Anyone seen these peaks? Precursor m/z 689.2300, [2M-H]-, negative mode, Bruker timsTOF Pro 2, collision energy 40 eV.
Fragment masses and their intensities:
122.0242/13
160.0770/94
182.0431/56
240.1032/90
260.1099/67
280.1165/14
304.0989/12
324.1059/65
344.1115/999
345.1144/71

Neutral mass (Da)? 345.1188. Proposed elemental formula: C16H18F3NO4. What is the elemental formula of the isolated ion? C32H35F6N2O8-. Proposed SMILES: COc1cccc(CCC(=O)N2CC(C(=O)O)C(C(F)(F)F)C2)c1.
